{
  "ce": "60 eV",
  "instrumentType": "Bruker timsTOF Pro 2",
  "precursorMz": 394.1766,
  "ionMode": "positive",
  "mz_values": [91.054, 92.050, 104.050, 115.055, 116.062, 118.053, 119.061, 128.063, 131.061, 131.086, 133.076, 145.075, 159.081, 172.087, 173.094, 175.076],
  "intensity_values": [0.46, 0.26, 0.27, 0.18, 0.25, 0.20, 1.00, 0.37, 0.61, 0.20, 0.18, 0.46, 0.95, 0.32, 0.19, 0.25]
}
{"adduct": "[M+H]+", "formula": "C22H23N3O4", "smiles": "Cc1ccc2c(CN3CCN(c4ccccc4[N+](=O)[O-])CC3)cc(=O)oc2c1C", "name": "7,8-dimethyl-4-{[4-(2-nitrophenyl)piperazin-1-yl]methyl}-2H-chromen-2-one"}
